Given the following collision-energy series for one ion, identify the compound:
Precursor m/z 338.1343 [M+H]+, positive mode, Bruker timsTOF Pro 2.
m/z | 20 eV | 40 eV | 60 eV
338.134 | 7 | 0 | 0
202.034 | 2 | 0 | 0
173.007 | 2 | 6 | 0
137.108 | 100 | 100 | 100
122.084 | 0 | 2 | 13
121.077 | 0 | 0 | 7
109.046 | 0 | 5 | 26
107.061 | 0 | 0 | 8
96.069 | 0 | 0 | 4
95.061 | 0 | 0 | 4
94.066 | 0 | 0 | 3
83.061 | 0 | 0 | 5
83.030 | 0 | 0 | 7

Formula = C16H20FN3O2S
Smiles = Cc1cccc(F)c1S(=O)(=O)N1CC(C)(C)C1c1nccn1C
Name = 2-[1-(2-fluoro-6-methylbenzenesulfonyl)-3,3-dimethylazetidin-2-yl]-1-methyl-1H-imidazole
